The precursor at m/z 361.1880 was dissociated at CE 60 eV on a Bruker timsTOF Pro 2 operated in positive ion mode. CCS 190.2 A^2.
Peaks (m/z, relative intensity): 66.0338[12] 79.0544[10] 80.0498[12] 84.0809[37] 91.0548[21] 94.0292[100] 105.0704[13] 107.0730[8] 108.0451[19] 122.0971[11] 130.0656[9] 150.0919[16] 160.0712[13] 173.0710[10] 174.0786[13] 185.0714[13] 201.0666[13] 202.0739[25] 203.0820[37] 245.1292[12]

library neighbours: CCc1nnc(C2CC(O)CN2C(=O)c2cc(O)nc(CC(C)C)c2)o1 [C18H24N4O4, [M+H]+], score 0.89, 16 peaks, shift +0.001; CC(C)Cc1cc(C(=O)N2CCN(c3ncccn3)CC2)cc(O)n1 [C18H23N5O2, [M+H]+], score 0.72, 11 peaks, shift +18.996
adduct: [M+H]+
formula: C18H24N4O4
fragments: 203.0820 C11H11N2O2+; 202.0739 C11H10N2O2+; 201.0666 C11H9N2O2+; 185.0714 C11H9N2O+; 150.0919 C9H12NO+; 108.0451 C6H6NO+; 94.0292 C5H4NO+; 84.0809 C5H10N+
smiles: COC1CC(c2nnc(C)o2)N(C(=O)c2cc(O)nc(CC(C)C)c2)C1
